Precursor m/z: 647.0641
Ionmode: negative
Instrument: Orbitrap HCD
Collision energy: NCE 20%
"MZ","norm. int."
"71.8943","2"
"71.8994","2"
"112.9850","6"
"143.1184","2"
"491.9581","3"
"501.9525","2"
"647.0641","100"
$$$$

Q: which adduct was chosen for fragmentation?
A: [M-H]-
Q: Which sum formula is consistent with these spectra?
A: C31H30Br2N4O2
Q: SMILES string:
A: CCN(CC)CCC(=O)N1N=C(c2c(-c3ccccc3)c3cc(Br)ccc3[nH]c2=O)CC1c1ccc(Br)cc1
